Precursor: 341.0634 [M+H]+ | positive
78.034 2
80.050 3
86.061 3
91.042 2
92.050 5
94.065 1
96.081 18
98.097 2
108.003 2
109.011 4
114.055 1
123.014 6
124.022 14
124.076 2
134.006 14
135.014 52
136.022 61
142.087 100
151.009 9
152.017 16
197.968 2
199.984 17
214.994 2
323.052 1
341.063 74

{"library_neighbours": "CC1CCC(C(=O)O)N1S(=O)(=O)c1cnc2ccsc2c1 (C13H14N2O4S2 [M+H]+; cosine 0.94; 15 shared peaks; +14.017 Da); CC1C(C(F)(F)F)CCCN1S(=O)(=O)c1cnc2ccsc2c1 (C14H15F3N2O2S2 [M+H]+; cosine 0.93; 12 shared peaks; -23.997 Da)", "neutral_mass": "340.0551", "candidate_formulas": "C14H16N2O4S2 (+2.9 ppm), C9H18ClFO10 (-3.3 ppm), C15H17O5PS (+7.9 ppm), C9H20ClF2N2O3PS (-8.1 ppm), C11H9F5N4O3 (-9.9 ppm); 120 CHNOPSFCl formulas within 10 ppm", "formula": "C14H16N2O4S2", "fragments": "199.984 C7H6NO2S2+, 142.087 C7H12NO2+, 136.022 C7H6NS+, 135.014 C7H5NS+, 96.081 C6H10N+", "rdbe": "8", "smiles": "s1ccc2ncc(S(=O)(=O)N3CCC(C(=O)O)C3CC)cc12", "instrument": "Bruker timsTOF Pro 2", "collision_energy": "stepped 20/40/60 eV", "ccs": "174.6"}
